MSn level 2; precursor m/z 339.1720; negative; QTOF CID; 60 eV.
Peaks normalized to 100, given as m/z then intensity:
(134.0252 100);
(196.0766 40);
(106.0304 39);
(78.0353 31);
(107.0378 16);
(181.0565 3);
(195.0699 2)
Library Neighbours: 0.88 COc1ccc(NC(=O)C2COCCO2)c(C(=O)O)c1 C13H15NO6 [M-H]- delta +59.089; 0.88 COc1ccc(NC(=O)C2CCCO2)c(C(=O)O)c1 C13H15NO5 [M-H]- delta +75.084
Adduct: [M-H]-
Candidate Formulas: C20H24N2O3 (+1.7 ppm), C17H31ClF2S (-3.0 ppm), C13H29N2O6P (+8.7 ppm); 40 CHNOPSFCl formulas within 10 ppm
Formula: C20H24N2O3
Smiles: O=C(CCc1cccnc1)Nc1ccc(OCC2CCOCC2)cc1
Name: N-{4-[(oxan-4-yl)methoxy]phenyl}-3-(pyridin-3-yl)propanamide
